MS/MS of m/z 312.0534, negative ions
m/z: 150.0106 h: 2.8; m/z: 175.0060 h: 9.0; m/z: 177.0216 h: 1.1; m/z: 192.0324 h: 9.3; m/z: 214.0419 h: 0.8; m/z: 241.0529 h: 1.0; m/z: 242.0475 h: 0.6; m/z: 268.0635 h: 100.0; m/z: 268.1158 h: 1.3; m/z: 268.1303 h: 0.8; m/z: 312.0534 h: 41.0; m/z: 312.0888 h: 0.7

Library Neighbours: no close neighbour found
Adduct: [M-H]-
Candidate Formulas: C8H16ClN5O4S (-1.5 ppm), C16H12ClN3O2 (-3.6 ppm), C8H14Cl2FN7O (-4.5 ppm); 33 CHNOPSFCl formulas within 5 ppm
Formula: C16H12ClN3O2
Class: Pyrazoles
Smiles: Nc1c(-c2ccc(Cl)cc2)cnn1-c1ccc(C(=O)O)cc1
Instrument: Orbitrap ID-X
Collision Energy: stepped or merged NCE 20/30/60
